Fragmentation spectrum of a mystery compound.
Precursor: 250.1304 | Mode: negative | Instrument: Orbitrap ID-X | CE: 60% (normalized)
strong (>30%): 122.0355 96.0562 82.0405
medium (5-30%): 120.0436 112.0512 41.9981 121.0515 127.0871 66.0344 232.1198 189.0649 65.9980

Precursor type [M-H]-; M(neutral) = 250.1304 + 1.0073 = 251.1377 Da.
5 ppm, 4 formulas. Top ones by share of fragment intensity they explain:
C6H18ClN9 +1.2 ppm, 38%
C11H17N5O2 -2.2 ppm, 100%
C10H21NO6 +3.1 ppm, 6%
The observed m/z 41.9981 matches CNO-, which is contained in C11H17N5O2 and absent from C6H18ClN9.
Since C11H17N5O2 explains more fragment intensity than any rival, it was chosen (-2.2 ppm, RDBE 6).
Sub-formulas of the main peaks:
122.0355 C5H4N3O-, loss of C6H12N2O
121.0515 C5H5N4-, loss of C6H11NO2
120.0436 C5H4N4-, loss of C6H12NO2
112.0512 C4H6N3O-, loss of C7H10N2O
96.0562 C4H6N3-, loss of C7H10N2O2
82.0405 C3H4N3-, loss of C8H12N2O2
41.9981 CNO-, loss of C10H16N4O; cyanate
Substructures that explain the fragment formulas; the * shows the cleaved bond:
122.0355 *C(=O)Cc1n[nH]c(C)n1
112.0512 *C(=O)Cc1n[nH]c(*)n1
96.0562 *Cc1n[nH]c(C)n1
82.0405 *c1n[nH]c(C)n1
The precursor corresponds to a C11H17N5O2 species with structure Cc1nc(CC(=O)N2CCCCC2C(N)=O)n[nH]1.
